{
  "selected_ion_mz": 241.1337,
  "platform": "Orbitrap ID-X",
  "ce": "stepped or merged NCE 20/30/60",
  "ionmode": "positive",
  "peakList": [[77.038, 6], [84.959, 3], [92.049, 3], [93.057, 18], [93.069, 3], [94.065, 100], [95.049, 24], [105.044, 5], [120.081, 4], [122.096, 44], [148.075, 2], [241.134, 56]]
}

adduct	[M+H]+
neutral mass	240.1263
formula	C15H16N2O
fragments	122.096 C8H12N+; 94.065 C6H8N+; 93.057 C6H7N+
diagnostic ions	77.038 = phenyl
smiles	CCc1ccc(NC(=O)Nc2ccccc2)cc1
name	INH14
